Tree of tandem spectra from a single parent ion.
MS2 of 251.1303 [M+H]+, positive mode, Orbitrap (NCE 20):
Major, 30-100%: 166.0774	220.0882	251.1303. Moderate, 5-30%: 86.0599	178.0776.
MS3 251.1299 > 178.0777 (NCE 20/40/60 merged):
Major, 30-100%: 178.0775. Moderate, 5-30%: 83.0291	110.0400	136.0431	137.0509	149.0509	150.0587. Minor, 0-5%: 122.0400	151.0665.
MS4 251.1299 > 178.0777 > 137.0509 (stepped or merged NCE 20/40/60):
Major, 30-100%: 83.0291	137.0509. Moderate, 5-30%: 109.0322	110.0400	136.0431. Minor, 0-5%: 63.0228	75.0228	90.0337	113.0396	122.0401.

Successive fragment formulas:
C12H16FN4O+ -(C3H7NO)-> C9H9FN3+ -(C2H3N)-> C7H6FN2+
Formula	C12H15FN4O
Smiles	CNC(=O)CCNc1nc2ccc(F)cc2n1C
